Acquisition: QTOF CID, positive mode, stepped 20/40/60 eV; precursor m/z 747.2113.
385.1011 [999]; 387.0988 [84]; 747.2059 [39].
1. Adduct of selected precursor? [2M+Na]+
2. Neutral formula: C18H19FN2O3S
